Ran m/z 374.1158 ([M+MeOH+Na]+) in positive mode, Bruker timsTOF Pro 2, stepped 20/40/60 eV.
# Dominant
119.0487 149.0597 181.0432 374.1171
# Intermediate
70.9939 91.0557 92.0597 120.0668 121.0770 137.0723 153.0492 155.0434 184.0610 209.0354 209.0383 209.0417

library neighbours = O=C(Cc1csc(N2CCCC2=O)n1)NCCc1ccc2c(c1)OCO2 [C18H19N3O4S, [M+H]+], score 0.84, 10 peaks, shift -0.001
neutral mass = 319.0991
formula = C15H17N3O3S
fragments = 181.0432 C8H9N2OS+, 149.0597 C9H9O2+, 119.0487 C8H7O+
groups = amide, furan, thiazole
smiles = CC(=O)Nc1nc(C(=O)N(Cc2ccc(C)o2)C2CC2)cs1
name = N-cyclopropyl-2-acetamido-N-[(5-methylfuran-2-yl)methyl]-1,3-thiazole-4-carboxamide
